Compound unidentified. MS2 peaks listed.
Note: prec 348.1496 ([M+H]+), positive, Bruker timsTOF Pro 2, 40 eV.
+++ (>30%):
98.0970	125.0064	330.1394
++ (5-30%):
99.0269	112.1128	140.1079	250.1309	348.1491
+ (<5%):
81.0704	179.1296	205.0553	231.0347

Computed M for [M+H]+: 348.1496 - 1.0073 = 347.1423
We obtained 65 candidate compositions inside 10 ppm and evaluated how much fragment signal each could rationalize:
C16H21N5O2S +2.1 ppm, 100%
C13H19F2N5O4 +5.2 ppm, 100%
C15H25NO6S +5.9 ppm, 100%
Coverage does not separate C16H21N5O2S from C13H19F2N5O4; the formula is C16H21N5O2S (+2.1 ppm, RDBE 9).
Annotated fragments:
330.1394 C16H20N5OS+, loss of water (H2O)
250.1309 C11H16N5O2+, loss of C5H6S
231.0347 C10H7N4OS+, loss of C6H15NO
140.1079 C8H14NO+, loss of C8H8N4OS
125.0064 C6H5OS+, loss of C10H17N5O
112.1128 C7H14N+, loss of C9H8N4O2S
99.0269 C5H7S+, loss of C11H15N5O2
98.0970 C6H12N+, loss of C10H10N4O2S
Assigned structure Cc1ccc(C(=O)Nc2ncn(CC(=O)N3CCCCCC3)n2)s1; molecular formula C16H21N5O2S.
